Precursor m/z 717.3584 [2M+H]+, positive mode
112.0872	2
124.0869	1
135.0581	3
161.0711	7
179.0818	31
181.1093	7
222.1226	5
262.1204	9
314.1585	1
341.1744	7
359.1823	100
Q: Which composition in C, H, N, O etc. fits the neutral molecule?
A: C17H22N6O3
Q: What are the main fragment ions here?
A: 359.1823 C17H23N6O3+; 222.1226 C11H16N3O2+; 181.1093 C8H13N4O+; 179.0818 C9H11N2O2+; 161.0711 C9H9N2O+
Q: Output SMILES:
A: CC1Cc2c(C(=O)N3CCN(c4cnn(C)c4)C(=O)C3)n[nH]c2C(C)O1
Q: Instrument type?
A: Bruker timsTOF Pro 2
Q: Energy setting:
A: 20/40/60 eV combined
Q: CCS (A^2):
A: 261.9
